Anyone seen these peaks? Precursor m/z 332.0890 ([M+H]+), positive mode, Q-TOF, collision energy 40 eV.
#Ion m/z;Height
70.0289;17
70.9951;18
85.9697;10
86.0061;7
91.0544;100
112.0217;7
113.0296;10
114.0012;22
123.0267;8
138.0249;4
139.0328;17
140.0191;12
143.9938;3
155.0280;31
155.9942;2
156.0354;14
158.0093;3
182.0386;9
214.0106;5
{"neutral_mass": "331.0813", "precursor_ion": "C16H18N3OS2+", "fragments": "214.0106 C7H8N3OS2+; 182.0386 C7H8N3OS+; 114.0012 C4H4NOS+; 113.0296 C5H7NS+; 112.0217 C5H6NS+; 91.0544 C7H7+; 85.9697 C2NOS+; 70.9951 C3H3S+", "diagnostic_ions": "91.0544 = benzyl/tropylium", "formula": "C16H17N3OS2", "rdbe": "10", "groups": "thioether, benzene ring, thiazole", "smiles": "Cc1nc(C)c(-c2nnc(SCCCc3ccccc3)o2)s1"}
